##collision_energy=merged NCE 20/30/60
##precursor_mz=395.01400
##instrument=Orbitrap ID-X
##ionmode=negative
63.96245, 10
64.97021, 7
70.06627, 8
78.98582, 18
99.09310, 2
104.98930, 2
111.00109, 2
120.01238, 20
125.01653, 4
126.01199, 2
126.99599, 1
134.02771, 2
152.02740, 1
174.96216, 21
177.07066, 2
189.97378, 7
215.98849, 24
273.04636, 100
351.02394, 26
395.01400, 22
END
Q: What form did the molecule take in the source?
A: [M-H]-
Q: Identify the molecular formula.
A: C13H17ClN2O6S2
Q: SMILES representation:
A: CS(=O)(=O)N1CCCN(S(=O)(=O)c2cc(Cl)cc(C(=O)O)c2)CC1
